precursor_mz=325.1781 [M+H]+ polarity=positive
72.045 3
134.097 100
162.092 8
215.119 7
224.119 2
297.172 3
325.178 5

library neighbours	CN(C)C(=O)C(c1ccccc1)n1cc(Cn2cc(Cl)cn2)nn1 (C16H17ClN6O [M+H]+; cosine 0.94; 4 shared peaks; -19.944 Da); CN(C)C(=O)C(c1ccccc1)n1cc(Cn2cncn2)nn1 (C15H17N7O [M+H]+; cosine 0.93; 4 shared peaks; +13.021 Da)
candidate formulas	C19H23F3O (+2.2 ppm), C17H20N6O (+3.0 ppm), C14H26F2N2O2S (+7.8 ppm), C14H30ClN2O2P (-7.8 ppm); 34 CHNOPSFCl formulas within 10 ppm
formula	C17H20N6O
smiles	Cc1cnn(Cc2cn(C(C(=O)N(C)C)c3ccccc3)nn2)c1
name	N,N-dimethyl-2-{4-[(4-methyl-1H-pyrazol-1-yl)methyl]-1H-1,2,3-triazol-1-yl}-2-phenylacetamide
instrument	Bruker timsTOF Pro 2
collision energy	20 eV
ccs	180.6
